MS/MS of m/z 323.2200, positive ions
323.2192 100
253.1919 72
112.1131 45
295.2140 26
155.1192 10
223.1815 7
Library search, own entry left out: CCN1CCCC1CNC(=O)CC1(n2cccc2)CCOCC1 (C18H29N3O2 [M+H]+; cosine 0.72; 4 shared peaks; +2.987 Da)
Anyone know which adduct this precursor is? [M+H]+
State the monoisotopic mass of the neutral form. 322.2117
Candidate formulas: C13H31N4O3P (-2.0 ppm), C15H26N6O2 (+3.1 ppm), C19H30O4 (-5.2 ppm), C10H24F2N10 (-8.1 ppm); 19 CHNOPSFCl formulas within 10 ppm
Neutral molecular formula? C15H26N6O2
Label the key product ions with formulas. 253.1919 C14H25N2O2+; 223.1815 C13H23N2O+; 155.1192 C8H15N2O+; 112.1131 C7H14N+
Putative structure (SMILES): CC1CCC(CNC(=O)CC2(n3cnnn3)CCOCC2)N1C
Which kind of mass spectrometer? Bruker timsTOF Pro 2
Energy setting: 20 eV
CCS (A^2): 172.2
